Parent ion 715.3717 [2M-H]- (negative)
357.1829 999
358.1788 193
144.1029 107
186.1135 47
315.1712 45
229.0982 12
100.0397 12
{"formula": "C20H26N2O4", "smiles": "C(=O)(O)C(CNC(=O)CC1c2ccccc2C=CN1C(C)=O)CC(C)C", "name": "2-{[2-(2-acetyl-1,2-dihydroisoquinolin-1-yl)acetamido]methyl}-4-methylpentanoic acid", "instrument": "Bruker timsTOF Pro 2", "collision_energy": "stepped 20/40/60 eV", "ccs": "263.6"}
